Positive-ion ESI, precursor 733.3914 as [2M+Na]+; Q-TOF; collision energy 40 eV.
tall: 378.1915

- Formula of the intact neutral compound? C19H25N5O2
